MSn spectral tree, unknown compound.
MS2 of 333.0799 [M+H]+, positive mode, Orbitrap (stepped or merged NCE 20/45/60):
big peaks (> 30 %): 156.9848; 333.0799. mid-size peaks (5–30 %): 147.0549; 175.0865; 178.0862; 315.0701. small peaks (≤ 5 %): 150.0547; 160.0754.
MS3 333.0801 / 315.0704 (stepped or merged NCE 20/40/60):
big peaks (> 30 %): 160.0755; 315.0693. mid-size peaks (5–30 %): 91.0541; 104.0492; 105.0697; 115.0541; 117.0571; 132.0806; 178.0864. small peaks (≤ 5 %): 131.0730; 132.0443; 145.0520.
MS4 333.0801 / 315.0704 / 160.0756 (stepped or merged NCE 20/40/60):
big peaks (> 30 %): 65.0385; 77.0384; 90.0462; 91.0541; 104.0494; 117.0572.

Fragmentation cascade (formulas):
C17H15ClFN2O2+, minus H2O gives C17H13ClFN2O+, minus C7H3ClFN gives C10H10NO+
- Elemental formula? C17H14ClFN2O2
- Give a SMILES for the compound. CCN1C(=O)Cc2cc(NC(=O)c3c(F)cccc3Cl)ccc21
